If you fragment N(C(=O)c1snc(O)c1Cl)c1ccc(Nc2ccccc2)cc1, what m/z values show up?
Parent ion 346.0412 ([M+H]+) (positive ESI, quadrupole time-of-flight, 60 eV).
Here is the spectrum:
80.050 / 18; 90.941 / 15; 93.058 / 10 <C6H7N+>; 107.061 / 100 <C6H7N2+>; 109.053 / 11; 118.936 / 17 <C3ClOS+>; 135.962 / 13 <C3H3ClNOS+>; 161.942 / 50 <C4HClNO2S+>
